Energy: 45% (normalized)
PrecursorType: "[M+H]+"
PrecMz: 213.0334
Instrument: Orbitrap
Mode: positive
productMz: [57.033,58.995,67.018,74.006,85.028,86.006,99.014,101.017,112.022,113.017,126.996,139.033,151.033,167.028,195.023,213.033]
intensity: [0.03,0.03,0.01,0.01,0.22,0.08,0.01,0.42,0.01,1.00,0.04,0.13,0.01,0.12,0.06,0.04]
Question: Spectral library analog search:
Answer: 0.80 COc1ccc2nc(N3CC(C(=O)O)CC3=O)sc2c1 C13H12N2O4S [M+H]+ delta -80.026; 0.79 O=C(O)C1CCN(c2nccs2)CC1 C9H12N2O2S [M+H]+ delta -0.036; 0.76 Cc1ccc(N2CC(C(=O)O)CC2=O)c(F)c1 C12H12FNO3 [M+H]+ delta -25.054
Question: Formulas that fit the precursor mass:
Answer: C8H5F5O (+0.3 ppm), C6H2F2N6O (+1.5 ppm), C8H6ClFN4 (-1.8 ppm), C8H8N2O3S (+2.6 ppm), C7H10ClFO4 (+4.5 ppm); 7 CHNOPSFCl formulas within 5 ppm
Question: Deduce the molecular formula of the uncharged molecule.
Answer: C8H8N2O3S
Question: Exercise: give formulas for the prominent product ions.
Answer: 167.028 C7H7N2OS+, 139.033 C6H7N2S+, 113.017 C4H5N2S+, 101.017 C3H5N2S+, 85.028 C4H5O2+
Question: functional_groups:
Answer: carboxylic acid, lactam, thiazole
Question: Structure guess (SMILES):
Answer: C1(C(=O)O)CC(=O)N(c2nccs2)C1
